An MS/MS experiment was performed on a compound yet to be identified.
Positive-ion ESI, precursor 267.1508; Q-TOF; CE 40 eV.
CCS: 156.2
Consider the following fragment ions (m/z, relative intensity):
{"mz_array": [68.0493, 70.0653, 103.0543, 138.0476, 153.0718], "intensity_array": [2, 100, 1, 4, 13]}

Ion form [M+H]+; neutral M computed as 267.1508 - 1.0073 = 266.1435.
Of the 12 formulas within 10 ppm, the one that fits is C14H19FN2O2 (+1.8 ppm, RDBE 6).
The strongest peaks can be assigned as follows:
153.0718 C9H10FO+, loss of C5H10N2O
138.0476 C8H7FO+, loss of C6H13N2O
70.0653 C4H8N+, loss of C10H12FNO2; pyrrolinium (proline/pyrrolidine immonium)
The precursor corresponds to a C14H19FN2O2 species with structure COc1cc(CCNC(=O)C2CCCN2)ccc1F.
Stereochemistry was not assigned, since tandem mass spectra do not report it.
